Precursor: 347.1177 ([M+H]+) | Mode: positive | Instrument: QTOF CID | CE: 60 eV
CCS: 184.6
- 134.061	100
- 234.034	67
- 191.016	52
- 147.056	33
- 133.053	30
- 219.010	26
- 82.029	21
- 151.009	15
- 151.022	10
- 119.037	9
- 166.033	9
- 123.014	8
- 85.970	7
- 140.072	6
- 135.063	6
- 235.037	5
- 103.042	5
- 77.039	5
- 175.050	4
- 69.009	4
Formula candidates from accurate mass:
C16H18N4O3S (+1.3 ppm), C13H24F2O4S2 (+5.8 ppm), C19H20FO3P (-8.6 ppm); 90 CHNOPSFCl formulas within 10 ppm
Determine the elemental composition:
C16H18N4O3S
Interpreted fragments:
234.034 C10H8N3O2S+, 151.009 C5H3N4S+, 82.029 C4H4NO+
Hallmark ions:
77.039 = phenyl
What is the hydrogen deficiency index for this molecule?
10
Proper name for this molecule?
N-[5-(4-methoxyphenyl)-1,3,4-thiadiazol-2-yl]-8-oxa-3-azabicyclo[3.2.1]octane-3-carboxamide
Output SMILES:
c1(-c2nnc(NC(=O)N3CC4CCC(C3)O4)s2)ccc(OC)cc1
